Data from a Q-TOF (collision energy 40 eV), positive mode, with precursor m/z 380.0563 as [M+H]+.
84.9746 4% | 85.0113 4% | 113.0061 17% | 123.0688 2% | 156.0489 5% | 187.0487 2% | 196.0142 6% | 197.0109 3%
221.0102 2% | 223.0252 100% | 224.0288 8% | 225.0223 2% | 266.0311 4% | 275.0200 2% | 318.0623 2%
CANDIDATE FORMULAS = C15H17Cl2F2N3S (+0.5 ppm), C13H13ClF3N5OS (+2.3 ppm), C14H19FNO4PS2 (+3.5 ppm), C12H12ClF6N3O2 (-8.4 ppm), C17H14FNO6S (-9.4 ppm); 161 CHNOPSFCl formulas within 10 ppm
FORMULA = C13H13ClF3N5OS
PRECURSOR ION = C13H14ClF3N5OS+
GROUPS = amide, pyridine, trifluoromethyl, aryl chloride
SMILES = CCc1nnsc1C(=O)NCCNc1ncc(C(F)(F)F)cc1Cl
NAME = N-(2-{[3-chloro-5-(trifluoromethyl)pyridin-2-yl]amino}ethyl)-4-ethyl-1,2,3-thiadiazole-5-carboxamide
